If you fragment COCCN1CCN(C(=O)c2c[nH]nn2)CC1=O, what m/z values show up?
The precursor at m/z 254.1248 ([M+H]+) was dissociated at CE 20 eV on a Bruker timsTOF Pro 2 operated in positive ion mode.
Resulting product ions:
+++ > 30 % | 222.0990 [C9H12N5O2+]
++ 5–30 % | 70.0294 [C3H4NO+],113.0714 [C5H9N2O+],125.0713 [C6H9N2O+],164.0823,166.0980,170.1293,194.0939
